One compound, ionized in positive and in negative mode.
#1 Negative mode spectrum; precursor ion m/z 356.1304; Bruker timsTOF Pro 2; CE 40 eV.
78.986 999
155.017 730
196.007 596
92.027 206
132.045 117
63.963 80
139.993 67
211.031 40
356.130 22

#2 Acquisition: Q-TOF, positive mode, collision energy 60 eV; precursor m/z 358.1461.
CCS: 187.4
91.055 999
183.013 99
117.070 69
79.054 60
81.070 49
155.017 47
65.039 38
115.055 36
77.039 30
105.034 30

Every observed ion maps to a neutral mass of 357.1377 from 356.1304 as [M-H]-; 357.1388 from 358.1461 as [M+H]+.
Formula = C20H23NO3S
Fragments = from the [M-H]- precursor, 196.007 C8H6NO3S-; 155.017 C7H7O2S-; 132.045 C8H6NO-; 78.986 CH3O2S-; 63.963 O2S-
Smiles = CS(=O)(=O)c1cccc(C(=O)NCC2(c3ccccc3)CCCC2)c1
